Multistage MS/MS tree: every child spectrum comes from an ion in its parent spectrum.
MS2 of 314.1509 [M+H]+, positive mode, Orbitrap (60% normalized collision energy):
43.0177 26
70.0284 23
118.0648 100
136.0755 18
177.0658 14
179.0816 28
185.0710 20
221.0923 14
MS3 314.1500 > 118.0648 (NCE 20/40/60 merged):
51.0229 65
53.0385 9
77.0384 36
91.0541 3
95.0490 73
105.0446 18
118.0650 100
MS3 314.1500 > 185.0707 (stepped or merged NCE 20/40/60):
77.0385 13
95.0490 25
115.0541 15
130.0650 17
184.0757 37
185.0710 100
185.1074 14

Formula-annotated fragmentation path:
C17H20N3O3+ -(C6H11NO2)-> C11H9N2O+
Q: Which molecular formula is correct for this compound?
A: C17H19N3O3
Q: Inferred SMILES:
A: CC(=O)c1c(N2CCOCC2)nc(=O)n(-c2ccccc2)c1C
